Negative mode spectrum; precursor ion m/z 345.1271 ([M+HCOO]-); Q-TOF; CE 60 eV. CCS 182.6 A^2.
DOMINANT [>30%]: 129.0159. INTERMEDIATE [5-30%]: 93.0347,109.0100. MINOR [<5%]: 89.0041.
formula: C14H18F2N2O3
fragments: 129.0159 C6H3F2O-; 109.0100 C6H2FO-; 93.0347 C6H5O-
smiles: O=C(NCCOc1ccc(F)c(F)c1)NCC1CCOC1
